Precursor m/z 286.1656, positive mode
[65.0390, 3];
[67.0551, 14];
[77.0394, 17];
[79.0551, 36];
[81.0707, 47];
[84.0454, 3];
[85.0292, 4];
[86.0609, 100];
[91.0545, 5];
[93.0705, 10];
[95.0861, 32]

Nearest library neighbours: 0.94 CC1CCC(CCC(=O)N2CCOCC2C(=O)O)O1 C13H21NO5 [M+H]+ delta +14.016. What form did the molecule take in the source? [M+H]+. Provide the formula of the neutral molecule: C14H23NO5. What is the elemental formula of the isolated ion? C14H24NO5+. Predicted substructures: carboxylic acid, amide, morpholine. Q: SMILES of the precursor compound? CC1CCC(CCC(=O)N2CCOCC2CC(=O)O)O1. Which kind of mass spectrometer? Bruker timsTOF Pro 2. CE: 60 eV. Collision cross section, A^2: 163.6.
